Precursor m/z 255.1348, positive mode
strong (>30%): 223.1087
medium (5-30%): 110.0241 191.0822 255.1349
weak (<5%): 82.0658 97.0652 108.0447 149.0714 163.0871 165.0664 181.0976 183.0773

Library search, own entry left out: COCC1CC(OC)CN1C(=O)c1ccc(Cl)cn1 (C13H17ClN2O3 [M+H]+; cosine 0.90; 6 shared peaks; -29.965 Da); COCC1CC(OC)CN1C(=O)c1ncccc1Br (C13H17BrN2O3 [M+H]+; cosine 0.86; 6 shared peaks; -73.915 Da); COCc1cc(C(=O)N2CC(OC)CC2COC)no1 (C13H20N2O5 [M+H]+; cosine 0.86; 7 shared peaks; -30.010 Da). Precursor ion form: [M+H]+. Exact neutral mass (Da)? 254.1267. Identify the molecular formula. C12H18N2O4. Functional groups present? amide; methoxy; pyrrolidine. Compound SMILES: COCC1CC(OC)CN1C(=O)c1cc(C)on1. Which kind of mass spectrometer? Bruker timsTOF Pro 2. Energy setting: 20 eV.
